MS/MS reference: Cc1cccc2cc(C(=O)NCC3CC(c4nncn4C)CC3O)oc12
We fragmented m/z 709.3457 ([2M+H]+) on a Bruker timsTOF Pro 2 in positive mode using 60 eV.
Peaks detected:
84.057 3 C3H6N3+
147.085 4
159.044 13 C10H7O2+
162.103 62 C9H12N3+
176.073 6 C10H10NO2+
180.115 4
205.110 15 C10H13N4O+
337.167 100 C19H21N4O2+
